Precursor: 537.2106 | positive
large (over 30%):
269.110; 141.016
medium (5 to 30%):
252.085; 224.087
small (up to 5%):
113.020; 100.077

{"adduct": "[2M+H]+", "formula": "C13H14F2N2O2", "precursor_ion": "C26H29F4N4O4+", "fragments": "269.110 C13H15F2N2O2+; 113.020 C6H3F2+", "rdbe": "7", "smiles": "CC1CN(C(=O)c2ccc(F)cc2F)CC1C(N)=O", "name": "(3S,4S)-1-(2,4-difluorobenzoyl)-4-methylpyrrolidine-3-carboxamide", "instrument": "Bruker timsTOF Pro 2", "collision_energy": "stepped 20/40/60 eV", "ccs": "222.4"}
